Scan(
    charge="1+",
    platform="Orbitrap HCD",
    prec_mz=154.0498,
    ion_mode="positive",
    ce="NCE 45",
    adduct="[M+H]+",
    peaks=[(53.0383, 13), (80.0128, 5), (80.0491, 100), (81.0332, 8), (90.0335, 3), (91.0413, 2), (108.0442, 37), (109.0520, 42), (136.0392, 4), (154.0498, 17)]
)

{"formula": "C7H7NO3", "smiles": "O=C(O)Cc1ccc(=O)[nH]c1"}
